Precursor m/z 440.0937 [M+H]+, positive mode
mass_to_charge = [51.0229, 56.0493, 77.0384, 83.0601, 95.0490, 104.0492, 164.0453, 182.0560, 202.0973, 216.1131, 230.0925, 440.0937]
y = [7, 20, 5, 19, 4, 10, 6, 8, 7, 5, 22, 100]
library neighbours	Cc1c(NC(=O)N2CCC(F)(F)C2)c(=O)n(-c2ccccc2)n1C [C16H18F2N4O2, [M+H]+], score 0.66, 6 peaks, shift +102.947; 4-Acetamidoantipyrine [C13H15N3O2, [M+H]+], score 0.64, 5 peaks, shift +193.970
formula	C21H18ClN5O2S
precursor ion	C21H19ClN5O2S+
fragments	216.1131 C12H14N3O+; 104.0492 C7H6N+; 83.0601 C4H7N2+; 77.0384 C6H5+
diagnostic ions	77.0384 = phenyl
smiles	Cc1c(N=C2SCC(=O)N2N=Cc2ccccc2Cl)c(=O)n(-c2ccccc2)n1C
instrument	Orbitrap ID-X, MSn scans merged into one pseudo-MS2
collision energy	merged NCE 20/40/45/60
